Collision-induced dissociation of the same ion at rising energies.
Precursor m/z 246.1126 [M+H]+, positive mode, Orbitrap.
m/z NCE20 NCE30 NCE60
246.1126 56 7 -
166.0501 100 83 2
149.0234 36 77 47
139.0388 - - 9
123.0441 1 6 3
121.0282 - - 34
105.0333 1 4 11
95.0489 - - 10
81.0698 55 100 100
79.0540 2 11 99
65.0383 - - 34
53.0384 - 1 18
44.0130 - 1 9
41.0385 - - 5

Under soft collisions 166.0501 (C8H8NO3+) leads; under hard collisions 81.0698 (C6H9+) leads.
FORMULA	C14H15NO3
SMILES	O=C(O)c1cccc(C(=O)NC2CC=CCC2)c1
